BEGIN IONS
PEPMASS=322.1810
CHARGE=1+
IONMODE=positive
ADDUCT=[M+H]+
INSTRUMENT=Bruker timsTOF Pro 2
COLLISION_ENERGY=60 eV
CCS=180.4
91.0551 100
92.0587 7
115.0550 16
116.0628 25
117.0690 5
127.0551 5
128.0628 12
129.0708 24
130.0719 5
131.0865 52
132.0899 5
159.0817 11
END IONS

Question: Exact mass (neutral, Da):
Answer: 321.1729
Question: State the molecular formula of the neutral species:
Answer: C21H23NO2
Question: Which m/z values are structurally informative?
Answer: 91.0551 = benzyl/tropylium
Question: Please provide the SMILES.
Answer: O=C(c1cccc2c1CCCC2)N1CC(CO)(c2ccccc2)C1
